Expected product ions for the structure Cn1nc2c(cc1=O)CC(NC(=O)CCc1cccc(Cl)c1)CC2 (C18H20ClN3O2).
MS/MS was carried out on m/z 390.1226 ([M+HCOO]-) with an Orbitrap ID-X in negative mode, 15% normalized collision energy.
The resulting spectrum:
>30%: 344.116 [C18H19ClN3O2-]; 44.998
5-30%: 182.037
<5%: 390.121
